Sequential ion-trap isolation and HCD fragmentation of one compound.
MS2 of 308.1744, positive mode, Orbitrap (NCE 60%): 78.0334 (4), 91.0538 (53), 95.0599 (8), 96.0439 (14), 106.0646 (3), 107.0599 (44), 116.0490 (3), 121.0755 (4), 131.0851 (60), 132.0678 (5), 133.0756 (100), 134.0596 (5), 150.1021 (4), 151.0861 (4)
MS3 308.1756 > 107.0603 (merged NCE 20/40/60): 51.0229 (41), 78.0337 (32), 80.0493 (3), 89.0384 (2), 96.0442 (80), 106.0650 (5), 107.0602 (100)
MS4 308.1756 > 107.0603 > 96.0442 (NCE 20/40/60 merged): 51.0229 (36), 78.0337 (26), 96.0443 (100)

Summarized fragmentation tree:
C19H22N3O+ -(C13H15NO)-> C6H7N2+
Question: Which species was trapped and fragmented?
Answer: [M+H]+
Question: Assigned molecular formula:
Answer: C19H21N3O
Question: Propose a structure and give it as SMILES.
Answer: O=C(NC1CN(c2ccccn2)C1)C1CCCc2ccccc21
